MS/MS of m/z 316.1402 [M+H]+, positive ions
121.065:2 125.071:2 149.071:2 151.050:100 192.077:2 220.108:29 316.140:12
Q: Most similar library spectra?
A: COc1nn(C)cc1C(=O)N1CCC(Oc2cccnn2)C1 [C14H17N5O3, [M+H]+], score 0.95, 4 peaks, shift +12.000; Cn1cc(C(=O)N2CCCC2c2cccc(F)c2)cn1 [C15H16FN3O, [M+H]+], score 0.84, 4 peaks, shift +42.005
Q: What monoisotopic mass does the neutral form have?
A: 315.1331
Q: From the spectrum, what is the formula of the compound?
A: C15H17N5O3
Q: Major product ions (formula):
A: 220.108 C11H14N3O2+; 151.050 C7H7N2O2+
Q: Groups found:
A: amide; pyrrolidine; pyrazole
Q: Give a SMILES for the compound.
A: O=C(c1cnn2c1OCCC2)N1CCC(Oc2cccnn2)C1
Q: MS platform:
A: Orbitrap ID-X
Q: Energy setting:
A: NCE 20
